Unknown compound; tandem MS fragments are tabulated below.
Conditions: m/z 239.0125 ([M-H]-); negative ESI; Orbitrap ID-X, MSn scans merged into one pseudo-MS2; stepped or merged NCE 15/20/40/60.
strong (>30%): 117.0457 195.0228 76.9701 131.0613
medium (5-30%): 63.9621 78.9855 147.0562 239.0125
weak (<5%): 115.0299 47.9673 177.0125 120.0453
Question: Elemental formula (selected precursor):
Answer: C9H7N2O4S-
Question: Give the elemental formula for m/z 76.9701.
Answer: CHO2S-
Question: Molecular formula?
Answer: C9H8N2O4S
Question: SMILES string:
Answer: c1cccc2c(C(=O)O)nc(S(C)(=O)=O)n12
